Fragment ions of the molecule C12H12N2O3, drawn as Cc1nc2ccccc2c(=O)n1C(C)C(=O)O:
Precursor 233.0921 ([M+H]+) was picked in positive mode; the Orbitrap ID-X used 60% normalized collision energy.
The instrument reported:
Major (30-100%)	161.0709 [C9H9N2O+]
Moderate (5-30%)	42.0337	92.0492	120.0442	144.0444 [C9H6NO+]
Minor (0-5%)	65.0383	116.0493	118.0649
